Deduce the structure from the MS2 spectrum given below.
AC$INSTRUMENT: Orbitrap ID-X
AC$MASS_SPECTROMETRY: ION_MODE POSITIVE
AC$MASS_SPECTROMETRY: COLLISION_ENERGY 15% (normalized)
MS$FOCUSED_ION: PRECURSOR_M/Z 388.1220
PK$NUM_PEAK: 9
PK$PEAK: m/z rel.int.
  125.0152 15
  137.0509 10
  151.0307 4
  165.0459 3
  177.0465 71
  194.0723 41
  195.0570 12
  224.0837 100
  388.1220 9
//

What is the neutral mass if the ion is [M+H]+? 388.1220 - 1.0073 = 387.1147 Da.
65 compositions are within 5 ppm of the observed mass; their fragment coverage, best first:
C20H19ClFN3O2 -0.7 ppm, 100%
C18H15F2N5O3 +1.1 ppm, 100%
C15H20Cl2FN7 +1.5 ppm, 100%
C15H16F3N5O4 -1.8 ppm, 100%
Same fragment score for C20H19ClFN3O2 and C18H15F2N5O3; reported formula C20H19ClFN3O2 (error -0.7 ppm, RDBE 12).
Which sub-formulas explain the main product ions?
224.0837 C12H15ClNO+, loss of C8H5FN2O
195.0570 C11H12ClO+, loss of C9H8FN3O
194.0723 C9H9FN3O+, loss of C11H11ClO
177.0465 C11H10Cl+, loss of C9H10FN3O2
151.0307 C9H8Cl+, loss of C11H12FN3O2
137.0509 C7H6FN2+, loss of C13H14ClNO2
125.0152 C7H6Cl+, loss of C13H14FN3O2; chlorobenzyl
This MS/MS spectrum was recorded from Fc1ccc(-c2noc(CNC3(Cc4ccc(Cl)cc4)CCOC3)n2)cc1, which has the formula C20H19ClFN3O2.
